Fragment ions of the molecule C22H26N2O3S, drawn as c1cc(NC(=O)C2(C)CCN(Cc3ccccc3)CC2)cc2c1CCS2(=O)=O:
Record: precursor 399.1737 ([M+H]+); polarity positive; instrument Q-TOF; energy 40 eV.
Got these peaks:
91.0552 100
96.0817 21
98.0974 3
188.1442 24
216.1390 20
399.1748 9
CCS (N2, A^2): 207.4
